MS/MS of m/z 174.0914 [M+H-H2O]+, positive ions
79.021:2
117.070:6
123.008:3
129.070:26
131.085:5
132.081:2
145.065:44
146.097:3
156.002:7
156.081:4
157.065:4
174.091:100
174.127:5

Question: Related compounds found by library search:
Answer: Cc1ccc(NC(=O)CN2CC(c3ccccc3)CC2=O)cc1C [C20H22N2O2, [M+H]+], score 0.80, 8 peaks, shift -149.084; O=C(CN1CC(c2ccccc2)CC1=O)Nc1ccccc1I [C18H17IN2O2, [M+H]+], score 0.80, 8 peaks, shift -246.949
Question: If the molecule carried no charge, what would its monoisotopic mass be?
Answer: 191.0946
Question: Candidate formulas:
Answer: C11H13NO2 (+0.3 ppm), C6H14ClN5 (+4.8 ppm)
Question: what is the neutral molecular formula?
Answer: C11H13NO2
Question: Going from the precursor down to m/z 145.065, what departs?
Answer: CH3N
Question: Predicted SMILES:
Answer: O=C(O)C1CNCC1c1ccccc1
Question: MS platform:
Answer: Orbitrap ID-X
Question: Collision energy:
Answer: 20% (normalized)
